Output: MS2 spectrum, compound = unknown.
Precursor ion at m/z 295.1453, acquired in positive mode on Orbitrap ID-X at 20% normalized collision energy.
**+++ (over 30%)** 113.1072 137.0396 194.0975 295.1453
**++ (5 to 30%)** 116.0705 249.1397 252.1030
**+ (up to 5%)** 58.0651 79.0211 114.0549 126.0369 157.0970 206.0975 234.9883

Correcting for [M+H]+, the parent compound comes out at 295.1453 - 1.0073 = 294.1380 Da.
The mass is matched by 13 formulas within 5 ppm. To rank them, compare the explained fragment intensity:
C15H19FN2O3 +0.2 ppm, 98%
C9H20FN6O2P +3.7 ppm, 50%
C10H20ClFN6O +3.1 ppm, 45%
C12H20F2N2O4 -3.7 ppm, 18%
C18H18N2O2 +4.1 ppm, 18%
Top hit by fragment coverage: C15H19FN2O3 [+0.2 ppm, RDBE 7]
Fragments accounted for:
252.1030 C13H15FNO3+, loss of C2H5N
249.1397 C14H18FN2O+, loss of formic acid (or H2O + CO) (CH2O2)
206.0975 C12H13FNO+, loss of C3H7NO2
194.0975 C11H13FNO+, loss of C4H7NO2
157.0970 C7H13N2O2+, loss of C8H7FO
137.0396 C8H6FO+, loss of C7H14N2O2
116.0705 C5H10NO2+, loss of C10H10FNO
113.1072 C6H13N2+, loss of C9H7FO3
Pieces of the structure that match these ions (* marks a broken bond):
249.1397 *CN1CCCN(C(=O)c2ccc(F)c(C)c2)CC1
157.0970 *N1CCCN(CC(=O)O)CC1
137.0396 *C(=O)c1ccc(F)c(C)c1
113.1072 *CN1CCCN(*)CC1
Pretty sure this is Cc1cc(C(=O)N2CCCN(CC(=O)O)CC2)ccc1F - formula checks out as C15H19FN2O3.
